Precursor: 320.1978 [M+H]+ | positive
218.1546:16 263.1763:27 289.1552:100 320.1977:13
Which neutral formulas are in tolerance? C10H25N9OS (+0.8 ppm), C17H25N3O3 (+2.9 ppm), C11H26N7O2P (+6.2 ppm), C14H29N3O3S (-7.6 ppm), C17H28ClF2N (+8.4 ppm); 17 CHNOPSFCl formulas within 10 ppm. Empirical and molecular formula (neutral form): C17H25N3O3. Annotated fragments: 289.1552 C16H21N2O3+; 263.1763 C15H23N2O2+; 218.1546 C14H20NO+. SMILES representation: CNC(=O)NC(=O)CN1CCCC(Cc2ccccc2OC)C1. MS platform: Bruker timsTOF Pro 2. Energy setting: 20 eV. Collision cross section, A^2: 178.6.
